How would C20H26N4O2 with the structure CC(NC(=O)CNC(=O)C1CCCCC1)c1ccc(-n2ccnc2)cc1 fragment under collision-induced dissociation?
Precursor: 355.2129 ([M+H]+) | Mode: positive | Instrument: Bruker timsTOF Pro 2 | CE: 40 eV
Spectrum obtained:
BIG PEAKS (30-100%): 171.0925 [C11H11N2+] | MID-SIZE PEAKS (5-30%): 83.0856 [C6H11+]	144.0813 [C10H10N+]	188.1188 [C11H14N3+]	245.1401 [C13H17N4O+] | SMALL PEAKS (0-5%): 117.0703	156.0685 [C10H8N2+]
